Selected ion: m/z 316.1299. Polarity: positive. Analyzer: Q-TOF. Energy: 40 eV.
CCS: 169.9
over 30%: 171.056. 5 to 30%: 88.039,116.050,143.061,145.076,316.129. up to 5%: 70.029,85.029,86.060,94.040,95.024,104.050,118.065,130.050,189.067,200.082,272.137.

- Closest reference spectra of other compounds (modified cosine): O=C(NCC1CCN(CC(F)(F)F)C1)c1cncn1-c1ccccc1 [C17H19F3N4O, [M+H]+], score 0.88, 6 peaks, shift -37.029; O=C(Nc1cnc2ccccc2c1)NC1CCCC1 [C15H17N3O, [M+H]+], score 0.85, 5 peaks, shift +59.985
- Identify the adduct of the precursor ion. [M+H]+
- Formula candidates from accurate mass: C16H17N3O4 (+2.3 ppm), C13H24ClF2NOS (-2.8 ppm), C11H17F4N3O3 (+6.4 ppm); 44 CHNOPSFCl formulas within 10 ppm
- Which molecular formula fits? C16H17N3O4
- Any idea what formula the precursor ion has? C16H18N3O4+
- Predicted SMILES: O=C(O)CC1CN(C(=O)c2cncn2-c2ccccc2)CCO1
